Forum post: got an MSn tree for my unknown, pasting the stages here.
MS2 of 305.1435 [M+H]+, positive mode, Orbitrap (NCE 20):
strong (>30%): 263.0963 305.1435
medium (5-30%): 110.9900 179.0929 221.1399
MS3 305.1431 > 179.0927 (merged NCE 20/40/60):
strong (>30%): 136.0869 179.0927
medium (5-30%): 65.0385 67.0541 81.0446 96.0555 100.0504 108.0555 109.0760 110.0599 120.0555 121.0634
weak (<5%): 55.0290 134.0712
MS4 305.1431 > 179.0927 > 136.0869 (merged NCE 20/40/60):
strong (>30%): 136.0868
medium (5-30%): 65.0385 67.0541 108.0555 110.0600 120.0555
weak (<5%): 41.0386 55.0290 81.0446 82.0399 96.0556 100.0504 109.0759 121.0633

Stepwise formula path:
C15H21N4OS+ -(C7H10S)-> C8H11N4O+ -(CHNO)-> C7H10N3+
1. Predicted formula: C15H20N4OS
2. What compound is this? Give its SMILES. CC(C)n1cnnc1C1CCN(C(=O)c2cccs2)CC1
3. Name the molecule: 4-[4-(PROPAN-2-YL)-4H-1,2,4-TRIAZOL-3-YL]-1-(THIOPHENE-2-CARBONYL)PIPERIDINE
